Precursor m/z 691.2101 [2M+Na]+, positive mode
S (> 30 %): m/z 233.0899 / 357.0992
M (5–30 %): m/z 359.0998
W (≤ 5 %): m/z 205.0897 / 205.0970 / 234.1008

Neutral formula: C15H18N4O3S. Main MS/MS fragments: 357.0992 C15H18N4NaO3S+. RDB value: 9. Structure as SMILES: O=C(CCc1nc(-c2ccsc2)no1)NC1CCCCNC1=O. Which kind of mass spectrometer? Bruker timsTOF Pro 2. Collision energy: 60 eV. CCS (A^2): 240.1.
